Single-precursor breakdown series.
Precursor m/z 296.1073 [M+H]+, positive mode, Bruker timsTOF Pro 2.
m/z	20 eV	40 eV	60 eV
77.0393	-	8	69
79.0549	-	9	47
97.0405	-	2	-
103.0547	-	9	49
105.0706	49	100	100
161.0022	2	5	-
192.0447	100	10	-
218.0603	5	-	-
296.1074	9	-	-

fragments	105.0706 C8H9+, 103.0547 C8H7+, 79.0549 C6H7+, 77.0393 C6H5+
formula	C13H17N3O3S
smiles	Cc1onc(N)c1S(=O)(=O)N(C)C(C)c1ccccc1
